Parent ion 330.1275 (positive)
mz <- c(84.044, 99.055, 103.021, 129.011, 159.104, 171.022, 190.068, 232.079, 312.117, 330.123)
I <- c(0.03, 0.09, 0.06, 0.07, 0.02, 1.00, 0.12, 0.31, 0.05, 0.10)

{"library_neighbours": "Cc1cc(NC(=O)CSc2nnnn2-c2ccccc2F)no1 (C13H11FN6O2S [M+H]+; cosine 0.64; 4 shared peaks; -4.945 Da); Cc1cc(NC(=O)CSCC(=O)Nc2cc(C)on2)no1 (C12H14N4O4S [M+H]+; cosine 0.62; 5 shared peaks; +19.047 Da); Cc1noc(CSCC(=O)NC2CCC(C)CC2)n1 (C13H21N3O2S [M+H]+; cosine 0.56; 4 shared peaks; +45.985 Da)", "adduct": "[M+H]+", "formula": "C17H19N3O2S", "fragments": "232.079 C13H14NOS+; 190.068 C11H12NS+; 171.022 C6H7N2O2S+; 129.011 C4H5N2OS+; 99.055 C4H7N2O+", "smiles": "CCCn1cc(SCC(=O)Nc2cc(C)on2)c2ccccc21", "instrument": "Orbitrap ID-X", "collision_energy": "NCE 15"}
